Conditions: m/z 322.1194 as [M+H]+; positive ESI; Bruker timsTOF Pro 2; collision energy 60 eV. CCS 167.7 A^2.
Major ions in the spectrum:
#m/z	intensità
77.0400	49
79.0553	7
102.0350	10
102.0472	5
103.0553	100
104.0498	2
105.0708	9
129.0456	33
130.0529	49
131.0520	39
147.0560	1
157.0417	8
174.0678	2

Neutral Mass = 321.1113
Precursor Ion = C18H16N3O3+
Formula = C18H15N3O3
Rdbe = 13
Groups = carboxylic acid; amide; benzene ring
Smiles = c12cc(C(=O)NCCc3ccc(C(=O)O)cc3)ccc1nccn2
